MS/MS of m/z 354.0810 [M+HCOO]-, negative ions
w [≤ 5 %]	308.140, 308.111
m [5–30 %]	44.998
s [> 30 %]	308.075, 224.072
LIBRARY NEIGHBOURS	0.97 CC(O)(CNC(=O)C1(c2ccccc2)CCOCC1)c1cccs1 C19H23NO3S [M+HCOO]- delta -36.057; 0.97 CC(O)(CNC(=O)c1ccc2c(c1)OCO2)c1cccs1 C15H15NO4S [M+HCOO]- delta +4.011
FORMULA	C15H16FNO3S
NEUTRAL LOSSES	CH2O2 (formic acid from the adduct) to 308.075
SMILES	COc1ccc(C(=O)NCC(C)(O)c2cccs2)cc1F
INSTRUMENT	Orbitrap ID-X
COLLISION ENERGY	15% (normalized)
